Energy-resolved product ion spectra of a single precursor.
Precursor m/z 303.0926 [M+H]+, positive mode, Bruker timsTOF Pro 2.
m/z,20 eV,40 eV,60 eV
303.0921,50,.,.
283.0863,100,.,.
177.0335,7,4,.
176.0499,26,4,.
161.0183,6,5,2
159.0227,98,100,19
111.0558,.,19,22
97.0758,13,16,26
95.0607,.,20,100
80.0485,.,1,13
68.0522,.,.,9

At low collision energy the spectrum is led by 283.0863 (C11H15N4O3S+); at high energy, 95.0607 (C5H7N2+) takes over.
- Main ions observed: 283.0863 C11H15N4O3S+, 159.0227 C5H7N2O2S+, 111.0558 C5H7N2O+, 97.0758 C5H9N2+, 95.0607 C5H7N2+, 80.0485 C5H6N+
- what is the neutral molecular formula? C11H15FN4O3S
- Putative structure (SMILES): Cc1c(S(=O)(=O)Nc2cc(C(C)(C)F)on2)cnn1C
